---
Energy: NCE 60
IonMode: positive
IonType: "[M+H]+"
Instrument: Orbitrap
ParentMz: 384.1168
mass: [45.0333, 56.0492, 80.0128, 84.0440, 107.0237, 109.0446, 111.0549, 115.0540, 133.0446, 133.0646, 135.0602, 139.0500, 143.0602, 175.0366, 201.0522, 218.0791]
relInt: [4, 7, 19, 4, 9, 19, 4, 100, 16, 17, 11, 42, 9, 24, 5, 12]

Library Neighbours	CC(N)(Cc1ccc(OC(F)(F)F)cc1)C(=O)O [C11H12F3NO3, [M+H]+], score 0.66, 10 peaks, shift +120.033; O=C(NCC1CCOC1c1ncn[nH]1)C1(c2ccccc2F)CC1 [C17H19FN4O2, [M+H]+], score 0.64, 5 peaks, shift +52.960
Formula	C17H16F3N3O4
Smiles	COC(=O)c1cnn(CC(=O)NC2(c3ccc(OC(F)(F)F)cc3)CC2)c1
